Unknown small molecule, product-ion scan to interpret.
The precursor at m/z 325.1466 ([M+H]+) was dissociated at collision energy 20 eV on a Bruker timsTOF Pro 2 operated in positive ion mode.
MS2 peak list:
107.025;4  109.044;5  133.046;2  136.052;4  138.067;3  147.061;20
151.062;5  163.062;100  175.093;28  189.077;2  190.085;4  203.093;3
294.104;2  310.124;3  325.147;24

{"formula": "C18H17FN4O", "smiles": "C1N(c2ncnc3onc(C)c23)C(c2ccc(F)cc2)C12CCC2", "name": "1-(4-fluorophenyl)-2-{3-methyl-[1,2]oxazolo[5,4-d]pyrimidin-4-yl}-2-azaspiro[3.3]heptane"}
